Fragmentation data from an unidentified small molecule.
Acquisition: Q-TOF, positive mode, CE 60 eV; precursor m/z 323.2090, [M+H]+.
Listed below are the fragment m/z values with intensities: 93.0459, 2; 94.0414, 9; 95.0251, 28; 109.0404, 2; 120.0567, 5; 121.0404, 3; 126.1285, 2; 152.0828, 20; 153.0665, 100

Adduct [M+H]+ -> M = 323.2090 - 1.0073 = 322.2017 Da
Against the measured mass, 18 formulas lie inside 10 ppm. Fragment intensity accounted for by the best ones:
C13H27FN4O4 +0.3 ppm, 100%
C16H26N4O3 +3.8 ppm, 100%
C11H27ClN8O +6.5 ppm, 97%
C13H28ClFN6 -9.6 ppm, 100%
Rather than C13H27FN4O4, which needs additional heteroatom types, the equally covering C16H26N4O3 is selected (+3.8 ppm, RDBE 6).
My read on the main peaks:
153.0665 C7H9N2O2+, loss of C9H18N2O
152.0828 C7H10N3O+, loss of C9H17NO2
120.0567 C6H6N3+, loss of C10H21NO3
95.0251 C4H3N2O+, loss of C12H24N2O2
94.0414 C4H4N3+, loss of C12H23NO3
Substructures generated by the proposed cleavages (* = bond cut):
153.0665 *C(=O)c1ccn(CCOC)n1
95.0251 *C(=O)c1ccn(*)n1
All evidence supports C16H26N4O3 with the connectivity COCCn1ccc(C(=O)N2CCCNC(=O)C2CC(C)C)n1.
